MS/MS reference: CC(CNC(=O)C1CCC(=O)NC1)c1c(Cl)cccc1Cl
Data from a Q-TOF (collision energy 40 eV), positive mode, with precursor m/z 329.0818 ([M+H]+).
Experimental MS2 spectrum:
272.0605 (3, C13H16Cl2NO+), 258.0448 (7, C12H14Cl2NO+), 204.0350 (5, C9H12Cl2N+), 187.0089 (6, C9H9Cl2+), 158.9768 (100, C7H5Cl2+), 154.0875 (2, C8H12NO2+), 126.0555 (2, C6H8NO2+), 114.0554 (5, C5H8NO2+), 98.0605 (24, C5H8NO+), 96.0449 (4, C5H6NO+), 86.0600 (5, C4H8NO+), 70.0651 (7, C4H8N+)
Collision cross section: 170.8
